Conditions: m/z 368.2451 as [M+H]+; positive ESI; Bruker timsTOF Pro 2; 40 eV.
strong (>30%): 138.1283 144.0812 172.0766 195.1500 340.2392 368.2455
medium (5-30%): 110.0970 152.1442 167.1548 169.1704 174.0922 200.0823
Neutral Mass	367.2372
Precursor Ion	C21H30N5O+
Fragments	200.0823 C11H10N3O+; 195.1500 C11H19N2O+; 174.0922 C11H12NO+; 152.1442 C10H18N+; 138.1283 C9H16N+
Formula	C21H29N5O
Rdbe	10
Groups	amide; tertiary amine; benzene ring; piperidine
Smiles	C1CN(C)CCC12CCCN(C(=O)Cc1nnn(-c3ccccc3)c1C)C2
